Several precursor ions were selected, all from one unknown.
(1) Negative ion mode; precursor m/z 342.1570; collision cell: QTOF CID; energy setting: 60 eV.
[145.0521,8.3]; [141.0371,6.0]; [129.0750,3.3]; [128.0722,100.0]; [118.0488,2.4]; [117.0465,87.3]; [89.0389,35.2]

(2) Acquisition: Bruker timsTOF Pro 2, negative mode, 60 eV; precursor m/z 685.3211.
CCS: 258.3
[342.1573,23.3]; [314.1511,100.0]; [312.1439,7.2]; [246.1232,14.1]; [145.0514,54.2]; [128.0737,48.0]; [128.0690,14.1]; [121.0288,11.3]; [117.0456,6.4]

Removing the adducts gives 343.1643 from 342.1570 as [M-H]-; 343.1642 from 685.3211 as [2M-H]-.
Question: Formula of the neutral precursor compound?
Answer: C17H21N5O3
Question: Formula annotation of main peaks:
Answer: from the [2M-H]- precursor, 342.1573 C17H20N5O3-; 145.0514 C7H5N4-; 121.0288 C7H5O2-
Question: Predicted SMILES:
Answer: CC1(C(=O)O)CCN(C(=O)CCCn2nnc(-c3ccccc3)n2)C1
